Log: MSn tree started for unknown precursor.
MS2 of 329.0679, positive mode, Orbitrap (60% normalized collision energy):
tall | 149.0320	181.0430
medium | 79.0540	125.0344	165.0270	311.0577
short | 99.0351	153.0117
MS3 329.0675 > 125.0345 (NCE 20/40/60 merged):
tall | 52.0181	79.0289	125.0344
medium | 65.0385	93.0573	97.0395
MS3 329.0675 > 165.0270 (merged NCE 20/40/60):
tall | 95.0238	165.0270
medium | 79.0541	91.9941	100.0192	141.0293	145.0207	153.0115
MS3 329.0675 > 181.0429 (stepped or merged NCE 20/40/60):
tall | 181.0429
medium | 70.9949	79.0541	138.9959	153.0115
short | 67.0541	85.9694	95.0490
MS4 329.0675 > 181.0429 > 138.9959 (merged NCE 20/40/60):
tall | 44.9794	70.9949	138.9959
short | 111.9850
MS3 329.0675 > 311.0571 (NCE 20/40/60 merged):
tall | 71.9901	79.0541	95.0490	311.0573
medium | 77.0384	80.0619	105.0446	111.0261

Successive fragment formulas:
C13H12F3N4OS+ -(C5H3F3N2)-> C8H9N2OS+ -(C3H6)-> C5H3N2OS+
C13H12F3N4OS+ -(H2O)-> C13H10F3N4S+
1. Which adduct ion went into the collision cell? [M+H]+
2. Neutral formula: C13H11F3N4OS
3. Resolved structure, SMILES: O=C(Nc1nc2c(s1)CCCC2)c1nccc(C(F)(F)F)n1
